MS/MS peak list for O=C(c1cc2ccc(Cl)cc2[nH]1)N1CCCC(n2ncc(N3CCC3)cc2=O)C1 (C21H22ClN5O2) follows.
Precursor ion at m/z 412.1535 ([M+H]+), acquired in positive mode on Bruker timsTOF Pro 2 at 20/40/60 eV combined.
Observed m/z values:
big peaks, >30%:
84.081 [C5H10N+] / 152.083 [C7H10N3O+] / 178.006 [C9H5ClNO+] / 235.156 [C12H19N4O+] / 261.136 / 412.155 [C21H23ClN5O2+]
mid-size peaks, 5-30%:
150.011 [C8H5ClN+] / 261.080 [C14H14ClN2O+]
